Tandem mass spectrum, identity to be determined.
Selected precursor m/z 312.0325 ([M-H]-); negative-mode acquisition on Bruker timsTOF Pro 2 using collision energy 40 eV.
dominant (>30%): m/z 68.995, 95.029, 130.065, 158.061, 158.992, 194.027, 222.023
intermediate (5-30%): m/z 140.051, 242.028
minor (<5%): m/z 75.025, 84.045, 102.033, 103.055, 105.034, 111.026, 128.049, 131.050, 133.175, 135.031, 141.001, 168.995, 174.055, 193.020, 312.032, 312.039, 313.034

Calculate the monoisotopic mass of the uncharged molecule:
313.0396
Which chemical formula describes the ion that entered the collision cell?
C11H10F4NO3S-
Which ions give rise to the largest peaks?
242.028 C10H9FNO3S-, 222.023 C10H8NO3S-, 193.020 C9H7NO2S-, 158.992 C6H4FO2S-, 95.029 C6H4F-, 68.995 CF3-
Fragment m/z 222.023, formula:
C10H8NO3S-
What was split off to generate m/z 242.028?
CHF3
Which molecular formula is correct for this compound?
C11H11F4NO3S
RDBE:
5
Which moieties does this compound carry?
sulfonamide, benzene ring, trifluoromethyl, aryl fluoride
Structure, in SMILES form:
O=S(=O)(NC1(C(F)(F)F)CCOC1)c1ccccc1F
